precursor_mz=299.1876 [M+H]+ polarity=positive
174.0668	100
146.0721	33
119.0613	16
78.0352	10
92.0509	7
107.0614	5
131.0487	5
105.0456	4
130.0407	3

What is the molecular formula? C17H22N4O
Suggested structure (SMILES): Cc1cc(C)n2ncc(C(=O)N3CCC4(CCC4)CC3)c2n1
Instrument: Bruker timsTOF Pro 2
Energy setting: 60 eV
Collision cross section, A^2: 171.6
